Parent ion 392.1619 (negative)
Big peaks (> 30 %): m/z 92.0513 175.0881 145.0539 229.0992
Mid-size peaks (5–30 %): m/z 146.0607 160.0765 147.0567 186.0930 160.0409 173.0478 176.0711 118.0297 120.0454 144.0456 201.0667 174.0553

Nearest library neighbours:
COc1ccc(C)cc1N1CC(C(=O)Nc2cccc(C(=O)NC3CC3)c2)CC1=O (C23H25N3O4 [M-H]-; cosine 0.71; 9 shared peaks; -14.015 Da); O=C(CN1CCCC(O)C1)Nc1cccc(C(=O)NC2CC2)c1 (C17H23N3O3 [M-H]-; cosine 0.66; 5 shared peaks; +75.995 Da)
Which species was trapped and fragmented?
[M-H]-
Determine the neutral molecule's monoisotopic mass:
393.1689
Which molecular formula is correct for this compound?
C22H23N3O4
Proposed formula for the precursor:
C22H22N3O4-
Fragmentation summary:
229.0992 C13H13N2O2-; 175.0881 C10H11N2O-; 146.0607 C9H8NO-; 145.0539 C9H7NO-; 92.0513 C6H6N-
Candidate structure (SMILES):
N(C(=O)c1ccc(NC(=O)C2CC(=O)N(c3cccc(OC)c3)C2)cc1)C1CC1
Which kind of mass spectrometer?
Bruker timsTOF Pro 2
Collision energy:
60 eV
Collision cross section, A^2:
211.9
